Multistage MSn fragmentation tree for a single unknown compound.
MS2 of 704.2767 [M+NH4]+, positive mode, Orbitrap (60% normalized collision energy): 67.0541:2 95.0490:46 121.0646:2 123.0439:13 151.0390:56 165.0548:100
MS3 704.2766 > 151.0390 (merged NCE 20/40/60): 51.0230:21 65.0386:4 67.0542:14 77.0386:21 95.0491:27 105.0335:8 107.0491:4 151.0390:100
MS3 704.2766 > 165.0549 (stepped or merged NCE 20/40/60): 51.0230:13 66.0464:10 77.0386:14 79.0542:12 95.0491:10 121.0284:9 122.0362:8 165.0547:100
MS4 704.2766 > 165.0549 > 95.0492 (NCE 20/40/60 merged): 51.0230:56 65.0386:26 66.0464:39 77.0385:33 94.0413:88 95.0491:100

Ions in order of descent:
C31H46NO17+ -(C23H39NO14)-> C8H7O3+
C31H46NO17+ -(C22H37NO14)-> C9H9O3+ -(C3H2O2)-> C6H7O+
{"formula": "C31H42O17", "class": "Lipids and lipid-like molecules / Saccharolipids", "name": "Nuezhenide", "smiles": "O1C=C(C(=O)OC)C(CC(=O)OCC2OC(OCCc3ccc(O)cc3)C(O)C(O)C2O)C(=CC)C1OC1OC(CO)C(O)C(O)C1O"}
